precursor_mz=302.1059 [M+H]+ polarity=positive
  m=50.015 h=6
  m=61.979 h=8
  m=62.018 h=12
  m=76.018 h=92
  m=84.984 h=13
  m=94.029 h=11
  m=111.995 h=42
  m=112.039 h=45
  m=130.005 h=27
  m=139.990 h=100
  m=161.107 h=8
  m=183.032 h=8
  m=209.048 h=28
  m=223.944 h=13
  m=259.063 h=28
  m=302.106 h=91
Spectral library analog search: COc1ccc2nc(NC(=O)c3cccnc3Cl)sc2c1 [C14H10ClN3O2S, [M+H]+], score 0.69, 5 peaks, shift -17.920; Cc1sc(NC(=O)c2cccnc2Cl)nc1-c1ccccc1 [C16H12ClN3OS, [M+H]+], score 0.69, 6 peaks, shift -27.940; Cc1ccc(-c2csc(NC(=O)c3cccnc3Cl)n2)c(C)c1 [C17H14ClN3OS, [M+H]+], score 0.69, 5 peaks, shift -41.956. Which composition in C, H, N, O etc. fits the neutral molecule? C16H16ClN3O. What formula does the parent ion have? C16H17ClN3O+. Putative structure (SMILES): O=C(c1cccnc1Cl)N1CCN(c2ccccc2)CC1. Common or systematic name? 1-(2-CHLORONICOTINOYL)-4-PHENYLPIPERAZINE. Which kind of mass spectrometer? Orbitrap ID-X, MSn scans merged into one pseudo-MS2. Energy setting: NCE 20/30/40/60 merged.
